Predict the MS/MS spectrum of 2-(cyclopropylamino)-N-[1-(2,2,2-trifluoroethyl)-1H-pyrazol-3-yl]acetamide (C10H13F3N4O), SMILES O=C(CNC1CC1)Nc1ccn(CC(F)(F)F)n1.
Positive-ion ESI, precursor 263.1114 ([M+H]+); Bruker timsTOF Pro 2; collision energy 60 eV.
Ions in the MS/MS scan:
            Ion m/z  Relative intensity
            69.0440                   7
            70.0649                  45
            81.0456                   9
            83.0478                  76
            94.0375                   5
            95.0611                   8
            96.0555                 100
            99.0354                  13
           108.0559                  22
           122.0366                  16
           122.0709                  10
           129.0260                  13
           146.0524                  26
           165.0510                   6
           166.0578                  16
           176.0453                   6
Ion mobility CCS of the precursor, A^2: 153.5
